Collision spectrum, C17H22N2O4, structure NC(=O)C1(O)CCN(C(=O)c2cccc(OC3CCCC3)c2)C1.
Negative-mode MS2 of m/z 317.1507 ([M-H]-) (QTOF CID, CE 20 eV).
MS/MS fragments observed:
BEGIN PEAKS
  204.0659 <3%>
  213.0656 <4%>
  218.1180 <7%>
  231.0765 <5%>
  272.1294 <88%>
  281.1297 <11%>
  299.1397 <7%>
  317.1511 <100%>
END PEAKS
